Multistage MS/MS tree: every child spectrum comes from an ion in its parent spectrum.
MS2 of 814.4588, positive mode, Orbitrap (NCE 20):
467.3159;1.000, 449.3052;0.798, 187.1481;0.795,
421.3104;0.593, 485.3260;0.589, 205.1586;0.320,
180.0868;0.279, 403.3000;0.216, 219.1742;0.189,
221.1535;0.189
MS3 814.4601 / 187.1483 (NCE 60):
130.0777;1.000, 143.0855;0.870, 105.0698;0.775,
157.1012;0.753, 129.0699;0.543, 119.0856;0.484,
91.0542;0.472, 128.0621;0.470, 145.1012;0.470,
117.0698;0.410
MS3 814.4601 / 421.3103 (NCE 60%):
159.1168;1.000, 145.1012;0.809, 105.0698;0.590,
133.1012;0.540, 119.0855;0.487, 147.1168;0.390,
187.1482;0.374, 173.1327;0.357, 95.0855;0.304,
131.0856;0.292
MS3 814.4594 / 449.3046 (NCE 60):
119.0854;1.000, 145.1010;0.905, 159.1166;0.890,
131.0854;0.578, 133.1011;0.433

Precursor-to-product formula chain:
C41H68NO15+, minus C27H49NO15 gives C14H19+
C41H68NO15+, minus C12H27NO13 gives C29H41O2+
C41H68NO15+, minus C11H27NO12 gives C30H41O3+
Q: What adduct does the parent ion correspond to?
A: [M+NH4]+
Q: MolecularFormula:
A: C41H64O15
Q: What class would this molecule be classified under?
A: Prenol lipids / Terpene glycosides
Q: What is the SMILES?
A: CC1(C=O)CCC2(C(=O)OC3OC(CO)C(O)C(O)C3O)CCC3(C)C(=CCC4C5(C)CC(O)C(OC6OCC(O)C(O)C6O)C(C)(CO)C5CCC43C)C2C1
